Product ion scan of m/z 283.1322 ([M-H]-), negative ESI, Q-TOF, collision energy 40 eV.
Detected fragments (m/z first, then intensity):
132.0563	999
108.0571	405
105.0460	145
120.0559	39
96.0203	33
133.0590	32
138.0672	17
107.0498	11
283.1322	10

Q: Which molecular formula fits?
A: C14H16N6O
Q: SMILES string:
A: Cc1ccc(NCC2CCOC2c2ncn[nH]2)nc1C#N
